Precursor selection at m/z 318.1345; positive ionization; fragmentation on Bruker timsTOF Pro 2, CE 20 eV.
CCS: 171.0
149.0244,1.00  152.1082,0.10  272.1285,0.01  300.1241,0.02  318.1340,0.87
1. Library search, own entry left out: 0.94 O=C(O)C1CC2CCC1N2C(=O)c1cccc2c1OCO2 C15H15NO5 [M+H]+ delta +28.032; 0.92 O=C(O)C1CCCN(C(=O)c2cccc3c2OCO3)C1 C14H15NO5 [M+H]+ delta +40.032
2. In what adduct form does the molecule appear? [M+H]+
3. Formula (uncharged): C17H19NO5
4. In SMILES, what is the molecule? O=C(O)C1CCN(C(=O)c2cccc3c2OCO3)C2CCCC12
